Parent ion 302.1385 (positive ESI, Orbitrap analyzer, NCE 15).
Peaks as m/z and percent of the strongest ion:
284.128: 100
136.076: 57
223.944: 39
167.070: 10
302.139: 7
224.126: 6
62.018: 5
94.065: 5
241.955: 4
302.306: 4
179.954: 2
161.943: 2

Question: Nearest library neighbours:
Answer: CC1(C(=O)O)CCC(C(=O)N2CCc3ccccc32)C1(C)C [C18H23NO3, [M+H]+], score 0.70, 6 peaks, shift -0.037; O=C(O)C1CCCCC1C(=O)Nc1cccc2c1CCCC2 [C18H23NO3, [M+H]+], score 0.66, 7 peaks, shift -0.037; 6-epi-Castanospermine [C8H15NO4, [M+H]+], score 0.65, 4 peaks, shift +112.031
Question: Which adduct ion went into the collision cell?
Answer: [M+H]+
Question: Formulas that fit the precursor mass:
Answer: C17H19NO4 (-0.6 ppm), C8H21FN5O4P (-1.0 ppm), C12H22F3NO2S (-3.7 ppm), C10H16F5N5 (-4.5 ppm); 16 CHNOPSFCl formulas within 5 ppm
Question: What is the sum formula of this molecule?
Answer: C17H19NO4
Question: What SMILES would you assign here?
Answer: CC(=O)c1cccc(NC(=O)C2C3CCC(C3)C2C(=O)O)c1
